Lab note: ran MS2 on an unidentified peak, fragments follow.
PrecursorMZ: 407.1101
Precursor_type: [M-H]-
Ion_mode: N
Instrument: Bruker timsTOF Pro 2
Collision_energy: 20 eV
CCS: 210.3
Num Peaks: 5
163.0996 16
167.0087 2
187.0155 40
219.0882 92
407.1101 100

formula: C17H18F2N6O2S
groups: amide, lactam, thiophene, pyrazole
smiles: Cc1cc(N2CCC(NC(=O)c3cc4c(C(F)F)nn(C)c4s3)C2=O)n(C)n1
